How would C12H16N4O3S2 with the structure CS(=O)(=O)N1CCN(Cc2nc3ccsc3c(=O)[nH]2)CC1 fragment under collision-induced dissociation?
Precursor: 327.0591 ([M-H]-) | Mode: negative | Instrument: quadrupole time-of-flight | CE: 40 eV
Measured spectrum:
78.9739 : 4 = HNO2S- / 93.9971 : 46 = CH4NO2S- /
164.0055 : 85 = C7H4N2OS- / 190.0078 : 18 = C8H4N3OS- /
192.0230 : 7 = C8H6N3OS- / 206.0391 : 46 = C9H8N3OS- /
220.0553 : 42 = C10H10N3OS- / 249.0826 : 100 = C11H13N4OS- /
327.0594 : 8 = C12H15N4O3S2-
Collision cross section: 168.0
